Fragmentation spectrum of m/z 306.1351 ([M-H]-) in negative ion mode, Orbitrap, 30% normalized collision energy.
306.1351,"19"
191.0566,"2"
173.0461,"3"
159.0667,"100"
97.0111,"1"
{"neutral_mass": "307.1433", "candidate_formulas": "C9H21N7O3S (-0.9 ppm), C16H21NO5 (+1.3 ppm), C13H22FNO6 (-2.4 ppm), C17H17N5O (-3.0 ppm), C11H22ClN5O3 (+4.1 ppm); 12 CHNOPSFCl formulas within 5 ppm", "formula": "C17H17N5O", "groups": "amide, benzene ring, pyridine", "name": "N~1~-(3,5-DIMETHYLPHENYL)-2-[3-(2-PYRIDYL)-1H-1,2,4-TRIAZOL-5-YL]ACETAMIDE", "smiles": "Cc1cc(C)cc(NC(=O)Cc2nc(-c3ccccn3)n[nH]2)c1"}
